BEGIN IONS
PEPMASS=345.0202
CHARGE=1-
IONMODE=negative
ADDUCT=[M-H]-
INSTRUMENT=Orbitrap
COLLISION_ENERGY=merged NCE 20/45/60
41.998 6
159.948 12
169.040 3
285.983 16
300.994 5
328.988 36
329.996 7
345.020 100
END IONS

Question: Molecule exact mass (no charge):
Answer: 346.0276
Question: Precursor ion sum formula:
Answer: C17H11Cl2N2O2-
Question: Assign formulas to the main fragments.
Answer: 329.996 C16H8Cl2N2O2-, 328.988 C16H7Cl2N2O2-, 300.994 C15H7Cl2N2O-, 169.040 C10H5N2O-, 159.948 C6H2Cl2O-, 41.998 CNO-
Question: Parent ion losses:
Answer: CH3 (a methyl radical) to 329.996
Question: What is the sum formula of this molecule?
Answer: C17H12Cl2N2O2
Question: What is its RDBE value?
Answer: 12
Question: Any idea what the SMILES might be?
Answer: COc1c(Cl)cc(C(=O)Nc2cccc3ncccc23)cc1Cl
